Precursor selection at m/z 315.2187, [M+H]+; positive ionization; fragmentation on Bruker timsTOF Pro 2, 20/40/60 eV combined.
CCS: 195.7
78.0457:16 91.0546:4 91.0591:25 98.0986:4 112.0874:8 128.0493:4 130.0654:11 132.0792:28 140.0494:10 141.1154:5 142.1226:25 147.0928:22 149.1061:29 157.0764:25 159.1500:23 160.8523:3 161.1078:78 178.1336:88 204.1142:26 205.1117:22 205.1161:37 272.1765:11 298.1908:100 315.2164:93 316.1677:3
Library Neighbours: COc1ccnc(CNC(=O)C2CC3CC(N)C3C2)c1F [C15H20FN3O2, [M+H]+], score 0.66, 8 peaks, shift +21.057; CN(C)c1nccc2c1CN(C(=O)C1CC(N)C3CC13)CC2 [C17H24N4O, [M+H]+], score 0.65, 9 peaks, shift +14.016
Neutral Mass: 314.2107
Candidate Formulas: C10H28ClFN8 (+1.5 ppm), C18H26N4O (+2.4 ppm), C17H31ClN2O (-3.4 ppm), C18H34S2 (+3.9 ppm); 13 CHNOPSFCl formulas within 10 ppm
Formula: C18H26N4O
Smiles: CN(C)c1nccc2c1CN(C(=O)C1CC3CC(N)C3C1)CC2
